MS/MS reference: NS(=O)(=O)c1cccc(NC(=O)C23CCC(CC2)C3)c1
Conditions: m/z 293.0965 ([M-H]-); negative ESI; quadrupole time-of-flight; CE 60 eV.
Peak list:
strong [>30%]: 213.116; 90.035; 79.981
medium [5-30%]: 188.108; 162.093; 138.091; 134.025; 118.030; 107.060; 78.974; 77.965; 61.971
